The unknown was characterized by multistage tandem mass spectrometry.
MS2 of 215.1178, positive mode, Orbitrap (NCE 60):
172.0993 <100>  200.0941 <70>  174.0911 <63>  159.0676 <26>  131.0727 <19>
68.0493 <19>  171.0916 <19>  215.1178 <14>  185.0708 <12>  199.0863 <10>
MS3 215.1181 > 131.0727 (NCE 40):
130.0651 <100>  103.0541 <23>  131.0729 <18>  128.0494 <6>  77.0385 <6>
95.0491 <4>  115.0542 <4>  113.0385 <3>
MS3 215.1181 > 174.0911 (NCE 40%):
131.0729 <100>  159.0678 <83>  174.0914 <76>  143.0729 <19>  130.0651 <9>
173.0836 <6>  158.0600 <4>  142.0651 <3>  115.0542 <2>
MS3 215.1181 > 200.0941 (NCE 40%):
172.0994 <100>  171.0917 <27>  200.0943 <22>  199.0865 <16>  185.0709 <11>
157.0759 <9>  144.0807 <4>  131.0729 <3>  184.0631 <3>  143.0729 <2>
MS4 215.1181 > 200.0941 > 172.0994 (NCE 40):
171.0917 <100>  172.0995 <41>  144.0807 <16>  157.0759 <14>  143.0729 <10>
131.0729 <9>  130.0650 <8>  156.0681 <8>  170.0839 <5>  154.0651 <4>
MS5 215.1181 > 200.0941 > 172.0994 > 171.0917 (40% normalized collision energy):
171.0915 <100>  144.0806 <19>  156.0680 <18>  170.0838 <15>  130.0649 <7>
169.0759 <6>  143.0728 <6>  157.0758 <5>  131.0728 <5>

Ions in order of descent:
C13H15N2O+ -(C4H6NO)-> C9H9N+
C13H15N2O+ -(C2H3N)-> C11H12NO+
C13H15N2O+ -(CH3)-> C12H12N2O+ -(CO)-> C11H12N2+ -(H)-> C11H11N2+
{"adduct": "[M+H]+", "formula": "C13H14N2O", "smiles": "COc1ccc2c3c([nH]c2c1)C(C)=NCC3", "name": "harmaline"}
